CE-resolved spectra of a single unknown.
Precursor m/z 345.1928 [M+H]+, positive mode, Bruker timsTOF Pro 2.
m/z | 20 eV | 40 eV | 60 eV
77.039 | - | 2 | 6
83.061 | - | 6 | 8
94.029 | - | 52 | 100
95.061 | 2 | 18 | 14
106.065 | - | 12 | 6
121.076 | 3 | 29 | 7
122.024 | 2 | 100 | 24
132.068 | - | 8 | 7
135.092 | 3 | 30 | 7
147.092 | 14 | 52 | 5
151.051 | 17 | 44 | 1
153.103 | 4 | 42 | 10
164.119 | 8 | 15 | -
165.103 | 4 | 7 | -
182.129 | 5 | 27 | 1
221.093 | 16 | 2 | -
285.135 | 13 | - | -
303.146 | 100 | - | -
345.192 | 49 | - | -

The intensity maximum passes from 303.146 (C15H19N4O3+) at low energy to 94.029 (C5H4NO+) at high energy.
Question: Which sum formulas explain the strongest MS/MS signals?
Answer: 303.146 C15H19N4O3+, 285.135 C15H17N4O2+, 221.093 C11H13N2O3+, 182.129 C9H16N3O+, 164.119 C9H14N3+, 153.103 C8H13N2O+, 151.051 C7H7N2O2+, 147.092 C9H11N2+
Question: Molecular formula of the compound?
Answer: C18H24N4O3
Question: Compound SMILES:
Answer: O=C(c1ncccc1OC(C)C)N1CC(CO)C(c2cnn(C)c2)C1
